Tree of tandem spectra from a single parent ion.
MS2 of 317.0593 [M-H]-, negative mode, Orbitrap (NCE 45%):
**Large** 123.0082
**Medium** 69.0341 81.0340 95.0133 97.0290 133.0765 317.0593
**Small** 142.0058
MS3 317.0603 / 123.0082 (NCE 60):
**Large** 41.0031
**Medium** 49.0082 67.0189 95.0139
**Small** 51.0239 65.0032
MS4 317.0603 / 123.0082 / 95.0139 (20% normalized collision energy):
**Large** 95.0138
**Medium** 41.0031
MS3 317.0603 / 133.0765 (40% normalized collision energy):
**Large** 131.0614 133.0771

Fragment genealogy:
C15H13N2O4S-, minus C7H4O4S gives C8H9N2-
1. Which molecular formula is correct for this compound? C15H14N2O4S
2. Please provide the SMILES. O=S(=O)(Nc1cnc2c(c1)CCC2)c1cccc2c1OCO2
